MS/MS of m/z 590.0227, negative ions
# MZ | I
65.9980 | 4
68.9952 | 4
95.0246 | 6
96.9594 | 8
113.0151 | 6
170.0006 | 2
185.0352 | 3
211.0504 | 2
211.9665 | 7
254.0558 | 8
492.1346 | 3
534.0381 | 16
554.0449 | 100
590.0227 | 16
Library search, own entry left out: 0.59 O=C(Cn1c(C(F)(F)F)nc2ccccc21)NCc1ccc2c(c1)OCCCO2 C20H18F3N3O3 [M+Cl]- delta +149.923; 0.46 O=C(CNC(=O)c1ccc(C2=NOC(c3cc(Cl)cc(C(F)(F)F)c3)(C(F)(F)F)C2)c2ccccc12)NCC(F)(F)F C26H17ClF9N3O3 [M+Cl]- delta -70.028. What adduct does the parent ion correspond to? [M+Cl]-. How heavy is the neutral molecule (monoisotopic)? 555.0551. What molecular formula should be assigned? C22H17Cl2F6N3O3. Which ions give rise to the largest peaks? 95.0246 C4H3N2O-, 68.9952 CF3-, 65.9980 C3NO-. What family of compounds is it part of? Benzoic acids and derivatives. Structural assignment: Cc1cc(C2=NOC(c3cc(Cl)cc(Cl)c3)(C(F)(F)F)C2)ccc1C(=O)NCC(=O)NCC(F)(F)F. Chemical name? Fluralaner. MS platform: Orbitrap ID-X. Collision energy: NCE 15/20/60 merged.
